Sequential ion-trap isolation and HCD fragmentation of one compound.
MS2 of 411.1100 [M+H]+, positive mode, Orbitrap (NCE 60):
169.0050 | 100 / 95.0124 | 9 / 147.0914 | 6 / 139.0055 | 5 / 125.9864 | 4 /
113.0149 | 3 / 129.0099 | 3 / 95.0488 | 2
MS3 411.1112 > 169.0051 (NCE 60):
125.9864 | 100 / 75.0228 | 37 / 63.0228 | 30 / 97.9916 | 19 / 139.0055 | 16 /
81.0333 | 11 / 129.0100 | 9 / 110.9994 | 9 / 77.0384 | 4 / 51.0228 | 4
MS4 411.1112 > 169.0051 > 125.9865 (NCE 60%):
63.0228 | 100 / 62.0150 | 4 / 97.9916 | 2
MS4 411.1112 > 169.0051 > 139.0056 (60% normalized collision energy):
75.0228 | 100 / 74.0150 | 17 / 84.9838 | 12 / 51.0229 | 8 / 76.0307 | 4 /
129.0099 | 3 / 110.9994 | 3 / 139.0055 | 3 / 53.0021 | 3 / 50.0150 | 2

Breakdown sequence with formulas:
C22H20ClN2O4+ -(C14H14N2O2)-> C8H6ClO2+ -(C2H3O)-> C6H3ClO+
Which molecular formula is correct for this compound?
C22H19ClN2O4
SMILES:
COc1ccc(Cl)cc1C(=O)Nc1ccc2c(c1)CCCN2C(=O)c1ccco1
